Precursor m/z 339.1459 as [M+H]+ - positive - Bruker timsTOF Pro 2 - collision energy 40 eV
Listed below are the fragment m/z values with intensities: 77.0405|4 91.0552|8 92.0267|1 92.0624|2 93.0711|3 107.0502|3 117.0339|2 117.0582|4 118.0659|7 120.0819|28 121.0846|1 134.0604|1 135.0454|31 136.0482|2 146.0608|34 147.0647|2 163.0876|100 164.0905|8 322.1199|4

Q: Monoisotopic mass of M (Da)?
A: 338.1379
Q: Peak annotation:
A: 322.1199 C18H16N3O3+, 163.0876 C9H11N2O+, 146.0608 C9H8NO+, 120.0819 C8H10N+, 118.0659 C8H8N+, 117.0582 C8H7N+, 91.0552 C7H7+, 77.0405 C6H5+
Q: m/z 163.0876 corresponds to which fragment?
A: C9H11N2O+
Q: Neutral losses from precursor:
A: H3N (ammonia) to 322.1199
Q: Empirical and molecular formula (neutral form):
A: C18H18N4O3
Q: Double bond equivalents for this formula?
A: 12
Q: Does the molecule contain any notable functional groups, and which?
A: amide; methoxy; aniline nitrogen; benzene ring
Q: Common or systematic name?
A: 4-({[5-(4-methoxyphenyl)-1,2,4-oxadiazol-3-yl]methyl}amino)-2-methylbenzamide
Q: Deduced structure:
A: COc1ccc(-c2nc(CNc3ccc(C(N)=O)c(C)c3)no2)cc1
